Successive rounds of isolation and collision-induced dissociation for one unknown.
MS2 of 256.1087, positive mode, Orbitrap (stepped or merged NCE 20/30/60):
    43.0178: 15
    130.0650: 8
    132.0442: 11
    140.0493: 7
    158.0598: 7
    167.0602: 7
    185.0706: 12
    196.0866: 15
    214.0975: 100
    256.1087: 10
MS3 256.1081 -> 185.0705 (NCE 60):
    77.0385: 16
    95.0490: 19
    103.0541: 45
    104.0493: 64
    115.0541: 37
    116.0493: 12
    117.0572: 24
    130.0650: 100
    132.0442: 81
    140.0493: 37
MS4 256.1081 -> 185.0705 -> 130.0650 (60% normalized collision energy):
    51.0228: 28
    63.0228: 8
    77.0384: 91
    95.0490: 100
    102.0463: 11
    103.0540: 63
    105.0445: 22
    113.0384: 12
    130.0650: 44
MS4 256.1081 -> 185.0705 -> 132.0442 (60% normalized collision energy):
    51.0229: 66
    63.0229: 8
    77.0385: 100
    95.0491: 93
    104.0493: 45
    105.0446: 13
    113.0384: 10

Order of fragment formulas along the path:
C14H14N3O2+ -(C3H5NO)-> C11H9N2O+ -(C2HNO)-> C9H8N+
C14H14N3O2+ -(C3H5NO)-> C11H9N2O+ -(C3H3N)-> C8H6NO+
1. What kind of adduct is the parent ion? [M+H]+
2. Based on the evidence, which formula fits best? C14H13N3O2
3. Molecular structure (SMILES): CC(=O)N1CC(C#N)C2(C1)C(=O)Nc1ccccc12
